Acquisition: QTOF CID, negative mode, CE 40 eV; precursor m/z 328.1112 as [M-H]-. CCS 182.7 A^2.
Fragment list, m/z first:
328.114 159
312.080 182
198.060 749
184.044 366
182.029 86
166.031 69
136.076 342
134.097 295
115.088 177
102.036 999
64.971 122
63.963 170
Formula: C17H19N3O2S
Groups: aniline nitrogen; nitrile; sulfonamide; benzene ring
Smiles: c1(N(C)C)cc(S(=O)(=O)NCc2cccc(C#N)c2)ccc1C
